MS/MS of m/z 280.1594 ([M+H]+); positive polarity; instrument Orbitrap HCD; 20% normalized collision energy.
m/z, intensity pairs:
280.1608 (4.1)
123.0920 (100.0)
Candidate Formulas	C13H21N5S (+1.3 ppm), C12H23ClFN3O (+2.7 ppm), C10H22FN5OS (-2.8 ppm); 5 CHNOPSFCl formulas within 5 ppm
Formula	C13H21N5S
Fragments	123.0920 C7H11N2+
Smiles	C(Nc1nc(C(C)(C)C)ns1)c1c(C)nn(C)c1C
